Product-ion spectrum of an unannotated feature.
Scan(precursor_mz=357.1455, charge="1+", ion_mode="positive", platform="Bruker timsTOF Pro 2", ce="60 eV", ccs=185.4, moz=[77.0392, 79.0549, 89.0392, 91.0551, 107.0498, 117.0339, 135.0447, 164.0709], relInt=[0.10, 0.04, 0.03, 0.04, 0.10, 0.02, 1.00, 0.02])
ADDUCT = [M+H]+
FORMULA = C19H20N2O5
NAME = 3-[({[(2,3-dihydro-1,4-benzodioxin-6-yl)carbamoyl]methyl}(methyl)amino)methyl]benzoic acid
SMILES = CN(CC(=O)Nc1ccc2c(c1)OCCO2)Cc1cccc(C(=O)O)c1
